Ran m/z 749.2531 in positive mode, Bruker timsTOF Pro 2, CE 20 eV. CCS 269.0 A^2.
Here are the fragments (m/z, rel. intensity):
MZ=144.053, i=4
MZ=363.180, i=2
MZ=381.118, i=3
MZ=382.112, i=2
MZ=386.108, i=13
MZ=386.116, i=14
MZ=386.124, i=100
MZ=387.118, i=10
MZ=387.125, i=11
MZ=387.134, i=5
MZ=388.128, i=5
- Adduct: [2M+Na]+
- Formula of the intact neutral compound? C17H16F3N5O
- Assigned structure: Cn1c(C(=O)NC2(c3nnc[nH]3)CCC2)cc2cc(C(F)(F)F)ccc21
